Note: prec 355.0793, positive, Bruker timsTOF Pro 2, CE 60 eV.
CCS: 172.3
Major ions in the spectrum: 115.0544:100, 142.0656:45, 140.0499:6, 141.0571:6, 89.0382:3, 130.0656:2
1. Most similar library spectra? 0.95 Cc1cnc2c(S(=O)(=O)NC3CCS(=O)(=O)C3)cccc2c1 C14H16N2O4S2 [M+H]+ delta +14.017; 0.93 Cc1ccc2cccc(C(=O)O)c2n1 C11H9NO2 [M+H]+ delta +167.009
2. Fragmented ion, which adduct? [M+H]+
3. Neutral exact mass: 354.0708
4. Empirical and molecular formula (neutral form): C15H18N2O4S2
5. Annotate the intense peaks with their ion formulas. 142.0656 C10H8N+; 140.0499 C10H6N+
6. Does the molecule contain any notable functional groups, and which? sulfone; sulfonamide; benzene ring; pyridine
7. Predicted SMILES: Cc1cnc2c(S(=O)(=O)N(C)C3CCS(=O)(=O)C3)cccc2c1
